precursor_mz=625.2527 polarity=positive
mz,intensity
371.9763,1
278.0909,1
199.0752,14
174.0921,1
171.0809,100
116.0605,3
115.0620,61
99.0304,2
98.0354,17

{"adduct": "[2M+H]+", "formula": "C16H16N4O3", "rdbe": "11", "smiles": "COc1ccc2cccc(CC(=O)NCc3n[nH]c(=O)[nH]3)c2c1", "name": "2-(7-methoxynaphthalen-1-yl)-N-[(5-oxo-4,5-dihydro-1H-1,2,4-triazol-3-yl)methyl]acetamide", "instrument": "Bruker timsTOF Pro 2", "collision_energy": "60 eV", "ccs": "230.1"}
